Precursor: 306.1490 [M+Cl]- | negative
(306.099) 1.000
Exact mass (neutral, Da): 271.1797
Top-ranked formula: C15H21N5
Parent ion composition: C15H21ClN5-
Instrument: Orbitrap ID-X
CE: stepped or merged NCE 20/30/60
